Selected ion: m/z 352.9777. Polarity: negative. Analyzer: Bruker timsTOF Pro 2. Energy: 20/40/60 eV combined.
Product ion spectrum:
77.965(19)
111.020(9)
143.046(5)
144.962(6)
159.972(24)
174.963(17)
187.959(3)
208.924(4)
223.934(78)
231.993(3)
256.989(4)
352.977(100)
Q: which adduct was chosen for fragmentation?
[M-H]-
Mass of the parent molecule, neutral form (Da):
353.9844
The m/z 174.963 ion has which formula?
C6H4ClO2S-
Determine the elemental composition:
C11H12Cl2N2O5S
Which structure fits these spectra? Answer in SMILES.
COC(=O)CNC(=O)CNS(=O)(=O)c1cccc(Cl)c1Cl
Give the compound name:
methyl 2-[2-(2,3-dichlorobenzenesulfonamido)acetamido]acetate
